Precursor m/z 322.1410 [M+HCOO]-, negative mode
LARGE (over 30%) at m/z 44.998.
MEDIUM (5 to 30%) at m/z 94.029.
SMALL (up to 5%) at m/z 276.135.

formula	C14H19N3O3
fragments	94.029 C5H4NO-
smiles	CNC(=O)C1CCCCN1C(=O)COc1cccnc1
instrument	Orbitrap ID-X
collision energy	stepped or merged NCE 15/20/60
